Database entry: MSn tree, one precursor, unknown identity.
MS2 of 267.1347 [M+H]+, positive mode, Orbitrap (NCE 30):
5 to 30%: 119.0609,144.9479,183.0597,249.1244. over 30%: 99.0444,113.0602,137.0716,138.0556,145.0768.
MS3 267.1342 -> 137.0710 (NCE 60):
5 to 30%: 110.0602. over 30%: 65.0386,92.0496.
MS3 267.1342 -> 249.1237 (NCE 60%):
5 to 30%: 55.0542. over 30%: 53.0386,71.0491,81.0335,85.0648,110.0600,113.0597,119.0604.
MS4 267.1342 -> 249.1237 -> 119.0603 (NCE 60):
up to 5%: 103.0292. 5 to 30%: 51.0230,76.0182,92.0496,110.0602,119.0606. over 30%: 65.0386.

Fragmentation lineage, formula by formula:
C13H19N2O4+ -(C6H10O3)-> C7H9N2O+
C13H19N2O4+ -(H2O)-> C13H17N2O3+ -(C6H10O3)-> C7H7N2+
- Elemental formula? C13H18N2O4
- Inferred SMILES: COCC(C)(CC(=O)O)NC(=O)c1cccc(C)n1
